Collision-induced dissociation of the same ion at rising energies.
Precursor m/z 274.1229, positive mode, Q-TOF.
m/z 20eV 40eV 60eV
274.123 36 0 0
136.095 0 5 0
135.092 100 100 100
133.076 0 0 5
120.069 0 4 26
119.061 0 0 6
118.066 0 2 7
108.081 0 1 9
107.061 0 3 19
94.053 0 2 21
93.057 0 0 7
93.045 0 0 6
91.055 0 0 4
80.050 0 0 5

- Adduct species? [M+H]+
- Fragment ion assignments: 135.092 C8H11N2+, 120.069 C7H8N2+, 107.061 C6H7N2+, 94.053 C5H6N2+
- Molecular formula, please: C11H19N3O3S
- Which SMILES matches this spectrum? n12cc(CNS(=O)(=O)CCOC)nc1CCCC2
